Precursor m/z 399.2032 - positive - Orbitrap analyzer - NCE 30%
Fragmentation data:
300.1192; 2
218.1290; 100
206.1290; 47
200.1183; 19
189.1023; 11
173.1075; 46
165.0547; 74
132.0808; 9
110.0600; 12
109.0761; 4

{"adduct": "[M+H]+", "fragments": "218.1290 C12H16N3O+; 206.1290 C11H16N3O+; 200.1183 C12H14N3+; 189.1023 C11H13N2O+; 173.1075 C11H13N2+; 165.0547 C9H9O3+; 132.0808 C9H10N+; 110.0600 C6H8NO+", "formula": "C21H26N4O4", "smiles": "COc1cccc(OC)c1C(=O)NCc1cccnc1N1CCC(C(N)=O)CC1"}
